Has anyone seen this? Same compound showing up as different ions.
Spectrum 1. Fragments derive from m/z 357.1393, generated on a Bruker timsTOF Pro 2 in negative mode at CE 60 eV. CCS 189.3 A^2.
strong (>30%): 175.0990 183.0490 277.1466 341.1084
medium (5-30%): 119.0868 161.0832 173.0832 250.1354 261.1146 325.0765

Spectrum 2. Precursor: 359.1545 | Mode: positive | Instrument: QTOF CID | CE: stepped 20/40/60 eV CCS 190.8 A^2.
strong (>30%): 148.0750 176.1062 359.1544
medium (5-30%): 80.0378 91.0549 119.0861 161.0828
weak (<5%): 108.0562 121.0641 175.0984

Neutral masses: 358.1466 from 357.1393 as [M-H]-, 358.1472 from 359.1545 as [M+H]+.
Formula: C18H22N4O2S
Fragments: from the [M-H]- precursor, 341.1084 C17H17N4O2S-; 183.0490 C9H11O2S-; 175.0990 C9H11N4-; 161.0832 C8H9N4-; 119.0868 C9H11-
Smiles: c1(S(=O)(=O)Nc2ccc3nnc(C(C)C)n3c2)ccc(C(C)C)cc1
